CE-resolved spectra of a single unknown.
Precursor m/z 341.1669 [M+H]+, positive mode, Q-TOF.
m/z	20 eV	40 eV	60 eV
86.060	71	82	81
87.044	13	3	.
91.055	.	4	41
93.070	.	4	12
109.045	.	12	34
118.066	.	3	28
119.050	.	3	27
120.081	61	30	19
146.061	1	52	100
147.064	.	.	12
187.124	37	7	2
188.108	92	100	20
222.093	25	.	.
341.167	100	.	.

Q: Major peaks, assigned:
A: 222.093 C12H13FNO2+, 120.081 C8H10N+, 119.050 C8H7O+, 118.066 C8H8N+, 109.045 C7H6F+, 93.070 C7H9+, 91.055 C7H7+, 86.060 C4H8NO+
Q: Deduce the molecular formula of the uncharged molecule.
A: C20H21FN2O2
Q: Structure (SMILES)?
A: O=C(Cc1cccc(F)c1)NCCCC(=O)N1Cc2ccccc2C1
